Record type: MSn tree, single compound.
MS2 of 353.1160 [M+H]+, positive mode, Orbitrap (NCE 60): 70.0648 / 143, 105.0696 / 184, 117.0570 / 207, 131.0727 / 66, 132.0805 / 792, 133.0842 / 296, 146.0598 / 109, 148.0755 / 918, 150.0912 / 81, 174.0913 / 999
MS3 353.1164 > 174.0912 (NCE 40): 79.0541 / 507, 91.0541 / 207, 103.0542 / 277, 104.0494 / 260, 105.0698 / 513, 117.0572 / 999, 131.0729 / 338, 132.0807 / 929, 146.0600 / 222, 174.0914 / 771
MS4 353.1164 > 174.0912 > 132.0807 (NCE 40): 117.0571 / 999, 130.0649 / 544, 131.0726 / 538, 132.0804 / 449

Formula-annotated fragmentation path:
C16H21N2O5S+ -(C5H9NO4S)-> C11H12NO+ -(C2H2O)-> C9H10N+
FORMULA	C16H20N2O5S
SMILES	C=CCN(CC(=O)O)S(=O)(=O)c1ccc2c(c1)CCCN2C(C)=O
